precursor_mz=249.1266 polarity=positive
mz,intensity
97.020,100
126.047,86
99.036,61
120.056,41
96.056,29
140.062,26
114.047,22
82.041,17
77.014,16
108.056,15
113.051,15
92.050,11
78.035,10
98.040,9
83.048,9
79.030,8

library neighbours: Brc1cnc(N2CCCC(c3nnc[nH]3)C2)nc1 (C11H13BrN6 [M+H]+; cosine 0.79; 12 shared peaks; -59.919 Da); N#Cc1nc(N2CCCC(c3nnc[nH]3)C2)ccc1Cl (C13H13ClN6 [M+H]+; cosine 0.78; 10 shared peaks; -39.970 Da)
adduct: [M+H]+
formula: C11H13FN6
precursor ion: C11H14FN6+
smiles: Fc1cnc(N2CCCC(c3nnc[nH]3)C2)nc1
instrument: Bruker timsTOF Pro 2
collision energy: 60 eV
ccs: 149.9
